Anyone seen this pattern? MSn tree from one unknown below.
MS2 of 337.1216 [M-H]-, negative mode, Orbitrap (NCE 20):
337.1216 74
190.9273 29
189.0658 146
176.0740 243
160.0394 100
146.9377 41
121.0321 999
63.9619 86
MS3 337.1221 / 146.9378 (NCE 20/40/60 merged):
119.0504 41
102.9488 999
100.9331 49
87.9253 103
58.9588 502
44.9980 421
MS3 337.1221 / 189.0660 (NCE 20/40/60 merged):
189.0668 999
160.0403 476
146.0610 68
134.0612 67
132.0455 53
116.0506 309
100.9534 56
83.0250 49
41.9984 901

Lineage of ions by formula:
C16H21N2O4S-, minus C6H12O2S gives C10H9N2O2-
{"formula": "C16H22N2O4S", "smiles": "CC(C)CS(=O)(=O)C1CN(C(=O)CNC(=O)c2ccccc2)C1"}
